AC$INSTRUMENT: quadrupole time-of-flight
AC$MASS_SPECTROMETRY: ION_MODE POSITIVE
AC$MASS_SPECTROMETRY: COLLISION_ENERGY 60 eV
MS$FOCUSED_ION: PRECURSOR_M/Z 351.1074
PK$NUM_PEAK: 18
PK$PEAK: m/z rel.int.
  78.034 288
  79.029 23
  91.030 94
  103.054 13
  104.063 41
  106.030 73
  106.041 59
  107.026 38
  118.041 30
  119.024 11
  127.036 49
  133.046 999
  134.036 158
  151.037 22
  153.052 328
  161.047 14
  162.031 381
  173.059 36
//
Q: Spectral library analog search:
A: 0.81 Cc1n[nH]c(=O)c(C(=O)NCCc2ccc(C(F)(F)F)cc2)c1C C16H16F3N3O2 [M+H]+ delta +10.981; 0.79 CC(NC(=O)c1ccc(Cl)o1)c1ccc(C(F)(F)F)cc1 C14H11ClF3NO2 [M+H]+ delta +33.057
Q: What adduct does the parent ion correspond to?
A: [M+H]+
Q: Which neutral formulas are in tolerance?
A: C11H24Cl2N2O6 (-2.9 ppm), C16H13F3N4O2 (+3.0 ppm), C19H20F2S2 (+7.6 ppm); 107 CHNOPSFCl formulas within 10 ppm
Q: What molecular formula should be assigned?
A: C16H13F3N4O2
Q: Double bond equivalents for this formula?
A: 11
Q: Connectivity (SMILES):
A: O=C(NC(C)c1cccc(C(F)(F)F)c1)c1cccn2c(=O)[nH]nc12
